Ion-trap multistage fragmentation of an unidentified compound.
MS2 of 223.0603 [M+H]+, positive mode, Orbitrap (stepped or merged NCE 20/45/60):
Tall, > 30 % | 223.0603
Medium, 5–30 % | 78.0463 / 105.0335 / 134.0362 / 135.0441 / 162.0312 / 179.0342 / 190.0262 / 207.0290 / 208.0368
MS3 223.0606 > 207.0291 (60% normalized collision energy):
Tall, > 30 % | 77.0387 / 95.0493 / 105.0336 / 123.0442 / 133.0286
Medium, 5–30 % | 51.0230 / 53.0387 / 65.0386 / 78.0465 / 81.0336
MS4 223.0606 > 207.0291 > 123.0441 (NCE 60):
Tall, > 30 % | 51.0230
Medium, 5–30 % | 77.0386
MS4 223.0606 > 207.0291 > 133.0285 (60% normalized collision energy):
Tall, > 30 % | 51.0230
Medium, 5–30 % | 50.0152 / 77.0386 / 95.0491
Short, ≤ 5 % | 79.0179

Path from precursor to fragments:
C11H11O5+ -(CH4)-> C10H7O5+ -(C2H2O3)-> C8H5O2+
1. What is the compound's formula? C11H10O5
2. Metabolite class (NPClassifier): Shikimates and Phenylpropanoids; Coumarins
3. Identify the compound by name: Isofraxidin
4. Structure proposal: COc1cc2ccc(=O)oc2c(OC)c1O
5. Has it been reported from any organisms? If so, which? Eleutherococcus senticosus, Artemisia minor and 26 more
